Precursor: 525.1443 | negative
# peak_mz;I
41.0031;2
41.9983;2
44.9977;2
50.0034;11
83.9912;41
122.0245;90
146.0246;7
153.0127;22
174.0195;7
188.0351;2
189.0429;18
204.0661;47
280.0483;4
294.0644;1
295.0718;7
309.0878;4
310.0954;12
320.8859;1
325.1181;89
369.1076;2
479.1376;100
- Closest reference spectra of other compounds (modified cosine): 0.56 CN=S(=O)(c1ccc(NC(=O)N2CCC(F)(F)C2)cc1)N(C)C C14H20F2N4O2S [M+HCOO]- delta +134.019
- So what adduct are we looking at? [M+HCOO]-
- Candidate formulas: C10H26F5N8O4PS (+1.1 ppm), C19H39Cl2O3PS2 (+1.2 ppm), C24H24N4O5S (-1.3 ppm); 183 CHNOPSFCl formulas within 5 ppm
- Top-ranked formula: C24H24N4O5S
- What's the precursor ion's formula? C25H25N4O7S-
- What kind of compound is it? Ethers
- Detected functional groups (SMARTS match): methoxy; urea; benzene ring; pyridine; thiazole
- Structure, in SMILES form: COc1cc(Oc2ccnc3cc(OC)c(OC)cc23)ccc1NC(=O)NC(C)c1nccs1
- Instrument: Orbitrap ID-X, MSn scans merged into one pseudo-MS2
- Which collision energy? merged NCE 15/20/40/60
